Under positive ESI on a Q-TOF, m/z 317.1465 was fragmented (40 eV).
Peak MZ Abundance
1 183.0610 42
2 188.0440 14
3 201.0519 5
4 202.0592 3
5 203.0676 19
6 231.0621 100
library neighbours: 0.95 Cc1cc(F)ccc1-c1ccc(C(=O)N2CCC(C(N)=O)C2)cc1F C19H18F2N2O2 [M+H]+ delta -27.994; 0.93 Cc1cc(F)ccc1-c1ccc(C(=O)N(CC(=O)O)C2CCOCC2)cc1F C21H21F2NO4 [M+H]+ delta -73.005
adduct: [M+H]+
formula: C18H18F2N2O
groups: amide, primary amine, benzene ring, pyrrolidine, aryl fluoride
smiles: Cc1cc(F)ccc1-c1ccc(C(=O)N2CCC(N)C2)cc1F
